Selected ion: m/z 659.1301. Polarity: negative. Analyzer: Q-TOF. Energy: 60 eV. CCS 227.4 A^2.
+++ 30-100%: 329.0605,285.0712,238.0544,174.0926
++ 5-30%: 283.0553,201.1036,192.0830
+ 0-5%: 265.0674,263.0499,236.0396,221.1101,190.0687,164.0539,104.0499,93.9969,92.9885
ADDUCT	[2M-H]-
FORMULA	C13H15FN2O5S
PRECURSOR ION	C26H29F2N4O10S2-
FRAGMENTS	238.0544 C11H12NO3S-; 192.0830 C11H11FNO-; 174.0926 C11H12NO-
RDBE	7
SMILES	CNS(=O)(=O)c1cc(C(=O)N2CCCC2C(=O)O)ccc1F
NAME	1-[4-fluoro-3-(methylsulfamoyl)benzoyl]pyrrolidine-2-carboxylic acid
